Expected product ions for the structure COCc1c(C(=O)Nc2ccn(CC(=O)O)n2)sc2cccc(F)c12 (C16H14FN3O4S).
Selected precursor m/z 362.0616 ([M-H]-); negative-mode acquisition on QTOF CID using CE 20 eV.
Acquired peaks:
122.0365 100
165.0184 34
195.0291 54
238.0341 56
263.0295 14
266.0390 39
286.0457 68
318.0721 57
362.0617 40
